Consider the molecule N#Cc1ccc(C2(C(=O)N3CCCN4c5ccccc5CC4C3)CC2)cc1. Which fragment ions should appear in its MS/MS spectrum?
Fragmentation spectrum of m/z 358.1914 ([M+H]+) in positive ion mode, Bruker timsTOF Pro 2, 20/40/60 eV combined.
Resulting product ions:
(358.192,100%) (227.119,11%) (187.124,4%) (170.062,9%) (146.098,3%) (144.082,5%) (142.066,90%) (140.051,19%) (131.074,5%) (130.066,3%) (116.052,22%) (115.055,42%)
